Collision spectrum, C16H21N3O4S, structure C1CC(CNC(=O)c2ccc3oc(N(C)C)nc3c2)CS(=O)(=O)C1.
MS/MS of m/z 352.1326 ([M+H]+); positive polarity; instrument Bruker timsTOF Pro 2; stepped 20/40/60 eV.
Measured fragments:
high: 161.072, 189.067, 352.134 | mid: 133.077, 162.079 | low: 132.045, 147.055, 175.051
CCS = 188.6
